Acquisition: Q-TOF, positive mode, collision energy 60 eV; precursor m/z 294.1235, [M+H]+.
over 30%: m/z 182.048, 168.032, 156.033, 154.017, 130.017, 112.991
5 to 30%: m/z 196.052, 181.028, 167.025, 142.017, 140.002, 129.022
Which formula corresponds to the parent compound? C12H16ClN7. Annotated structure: Clc1cnc(N2CCN(Cc3n[nH]c(C)n3)CC2)nc1.
